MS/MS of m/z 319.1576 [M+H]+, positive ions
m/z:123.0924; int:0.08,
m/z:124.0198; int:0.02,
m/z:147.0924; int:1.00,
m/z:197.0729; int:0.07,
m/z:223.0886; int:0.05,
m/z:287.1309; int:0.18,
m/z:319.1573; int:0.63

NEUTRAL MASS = 318.1492
FORMULA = C16H19FN4O2
FRAGMENTS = 287.1309 C15H16FN4O+; 223.0886 C11H12FN2O2+; 197.0729 C9H10FN2O2+
SMILES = COC1CC(c2nc(C)c(C)[nH]2)N(C(=O)c2ccncc2F)C1
INSTRUMENT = Bruker timsTOF Pro 2
COLLISION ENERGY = 20 eV
